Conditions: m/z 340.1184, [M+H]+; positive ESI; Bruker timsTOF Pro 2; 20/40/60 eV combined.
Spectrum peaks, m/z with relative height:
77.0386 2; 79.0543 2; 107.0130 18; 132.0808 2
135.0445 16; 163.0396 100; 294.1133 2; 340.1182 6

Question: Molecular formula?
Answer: C19H17NO5
Question: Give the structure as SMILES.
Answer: O=C(O)C1CN(C(=O)c2ccc3c(c2)OCCO3)Cc2ccccc21
